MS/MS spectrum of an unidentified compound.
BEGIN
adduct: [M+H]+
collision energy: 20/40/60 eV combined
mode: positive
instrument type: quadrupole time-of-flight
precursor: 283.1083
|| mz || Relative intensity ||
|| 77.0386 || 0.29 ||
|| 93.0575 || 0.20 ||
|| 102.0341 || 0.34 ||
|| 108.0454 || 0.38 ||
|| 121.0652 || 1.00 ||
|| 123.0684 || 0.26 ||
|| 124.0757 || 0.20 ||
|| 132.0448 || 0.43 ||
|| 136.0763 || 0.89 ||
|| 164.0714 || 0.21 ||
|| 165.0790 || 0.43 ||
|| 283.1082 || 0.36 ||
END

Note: [M+H]+ assumed; M = 283.1083 - 1.0073 = 282.1010 Da.
33 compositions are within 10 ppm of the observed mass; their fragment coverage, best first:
C9H14N8OS -0.4 ppm, 100%
C13H15FN2O4 -2.0 ppm, 100%
C16H14N2O3 +2.1 ppm, 100%
Tie-break: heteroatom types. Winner C16H14N2O3 (+2.1 ppm, RDBE 11); runner-up C9H14N8OS needs more element kinds.
Fragment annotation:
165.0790 C9H11NO2+, loss of C7H4NO
136.0763 C8H10NO+, loss of C8H5NO2
132.0448 C8H6NO+, loss of C8H9NO2
108.0454 C6H6NO+, loss of C10H9NO2
102.0341 C7H4N+, loss of C9H11NO3
Annotation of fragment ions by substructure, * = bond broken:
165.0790 *CC(=O)Nc1ccc(OC)cc1
136.0763 *CC(=O)Nc1ccc(*)cc1
132.0448 *COc1ccccc1C#N
108.0454 *Nc1ccc(O*)cc1
Result: 2-(2-cyanophenoxy)-N-(4-methoxyphenyl)acetamide | C16H14N2O3 | COc1ccc(NC(=O)COc2ccccc2C#N)cc1
